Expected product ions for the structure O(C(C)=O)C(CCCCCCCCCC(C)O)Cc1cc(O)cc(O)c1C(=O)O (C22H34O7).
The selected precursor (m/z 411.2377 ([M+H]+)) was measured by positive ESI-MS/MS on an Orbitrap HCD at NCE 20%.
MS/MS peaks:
Peak m/z     INTENSITY
-------------------------
151.1476     2
165.1635     3
167.0338     9
207.0653     3
287.2009     2
289.2167     2
297.1853     4
315.1957     28
333.2061     100
